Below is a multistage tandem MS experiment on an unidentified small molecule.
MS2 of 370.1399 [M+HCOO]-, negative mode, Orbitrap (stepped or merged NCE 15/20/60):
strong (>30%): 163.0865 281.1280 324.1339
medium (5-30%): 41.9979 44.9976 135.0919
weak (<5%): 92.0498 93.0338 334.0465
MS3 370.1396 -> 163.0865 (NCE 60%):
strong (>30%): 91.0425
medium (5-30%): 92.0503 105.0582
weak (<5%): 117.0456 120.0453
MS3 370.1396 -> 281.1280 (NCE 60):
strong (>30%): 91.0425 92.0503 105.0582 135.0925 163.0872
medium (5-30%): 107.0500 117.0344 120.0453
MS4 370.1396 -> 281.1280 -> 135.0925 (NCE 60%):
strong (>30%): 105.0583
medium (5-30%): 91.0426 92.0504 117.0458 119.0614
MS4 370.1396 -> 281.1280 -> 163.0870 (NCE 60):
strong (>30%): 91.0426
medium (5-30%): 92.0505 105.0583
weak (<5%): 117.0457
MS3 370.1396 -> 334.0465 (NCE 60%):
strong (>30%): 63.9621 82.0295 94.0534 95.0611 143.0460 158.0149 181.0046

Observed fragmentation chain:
C19H20N3O5- -(C10H9NO4)-> C9H11N2O-
C19H20N3O5- -(C2H3NO3)-> C17H17N2O2- -(C9H6O2)-> C8H11N2-
C19H20N3O5- -(C2H3NO3)-> C17H17N2O2- -(C8H6O)-> C9H11N2O-
C19H20N3O5- -(C2H12)-> C17H8N3O5-
1. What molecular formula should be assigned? C18H19N3O3
2. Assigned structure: CN(C)C(=O)c1cccc(NC(=O)NC2COc3ccccc32)c1
